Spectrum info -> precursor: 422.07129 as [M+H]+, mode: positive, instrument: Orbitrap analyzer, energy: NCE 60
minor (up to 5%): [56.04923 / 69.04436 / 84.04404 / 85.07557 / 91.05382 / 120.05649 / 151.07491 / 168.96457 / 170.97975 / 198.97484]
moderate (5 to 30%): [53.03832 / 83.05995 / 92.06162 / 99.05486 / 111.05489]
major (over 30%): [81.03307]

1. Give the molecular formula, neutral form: C18H20BrN3O4
2. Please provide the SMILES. CC(CC(=O)NCc1ccco1)=NNC(=O)COc1ccc(C)cc1Br
